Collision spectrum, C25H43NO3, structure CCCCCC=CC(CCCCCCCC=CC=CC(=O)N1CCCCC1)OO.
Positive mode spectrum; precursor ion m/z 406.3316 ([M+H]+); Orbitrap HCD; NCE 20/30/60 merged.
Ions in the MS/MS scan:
medium (5-30%): [69.0696, 105.0696, 112.0755, 118.0411, 133.0646, 388.3230]
tall (above 30% of base peak): [86.0961, 193.0863]
